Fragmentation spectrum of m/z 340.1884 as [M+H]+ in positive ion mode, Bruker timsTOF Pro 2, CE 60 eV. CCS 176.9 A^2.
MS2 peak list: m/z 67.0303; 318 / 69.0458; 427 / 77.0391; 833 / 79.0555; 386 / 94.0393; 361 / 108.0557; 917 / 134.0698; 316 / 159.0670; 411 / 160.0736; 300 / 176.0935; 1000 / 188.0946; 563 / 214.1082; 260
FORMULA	C17H21N7O
GROUPS	alcohol, aniline nitrogen, imidazole, pyrazole, pyrimidine
SMILES	Cc1cc(-n2cccn2)nc(NC2CC(Cn3ccnc3)CC2O)n1
NAME	rac-(1R,2R)-4-[(1H-imidazol-1-yl)methyl]-2-{[4-methyl-6-(1H-pyrazol-1-yl)pyrimidin-2-yl]amino}cyclopentan-1-ol
